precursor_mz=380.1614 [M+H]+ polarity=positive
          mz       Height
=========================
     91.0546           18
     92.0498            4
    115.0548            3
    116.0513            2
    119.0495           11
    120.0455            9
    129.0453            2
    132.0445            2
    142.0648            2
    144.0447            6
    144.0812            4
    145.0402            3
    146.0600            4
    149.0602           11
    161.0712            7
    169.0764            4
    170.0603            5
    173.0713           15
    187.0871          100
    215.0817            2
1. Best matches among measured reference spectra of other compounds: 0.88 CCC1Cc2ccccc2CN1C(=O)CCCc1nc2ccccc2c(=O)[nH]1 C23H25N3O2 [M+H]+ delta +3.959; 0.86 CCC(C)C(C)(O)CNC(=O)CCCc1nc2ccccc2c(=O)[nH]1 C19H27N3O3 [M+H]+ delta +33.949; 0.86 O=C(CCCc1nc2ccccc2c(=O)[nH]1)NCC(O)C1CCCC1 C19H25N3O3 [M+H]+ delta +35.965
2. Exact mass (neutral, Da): 379.1532
3. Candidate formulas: C21H21N3O4 (+2.4 ppm), C12H24F3N3O7 (-6.6 ppm), C9H18F5N9O2 (+9.9 ppm); 92 CHNOPSFCl formulas within 10 ppm
4. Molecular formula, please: C21H21N3O4
5. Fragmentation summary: 187.0871 C11H11N2O+, 173.0713 C10H9N2O+, 161.0712 C9H9N2O+, 149.0602 C9H9O2+, 144.0447 C9H6NO+, 120.0455 C7H6NO+, 119.0495 C8H7O+, 91.0546 C7H7+
6. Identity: N-[2-(1,3-dioxaindan-5-yl)ethyl]-4-(4-oxo-3,4-dihydroquinazolin-2-yl)butanamide
7. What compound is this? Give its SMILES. O=C(CCCc1nc2ccccc2c(=O)[nH]1)NCCc1ccc2c(c1)OCO2
8. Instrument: Bruker timsTOF Pro 2
9. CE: 60 eV
10. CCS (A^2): 179.4
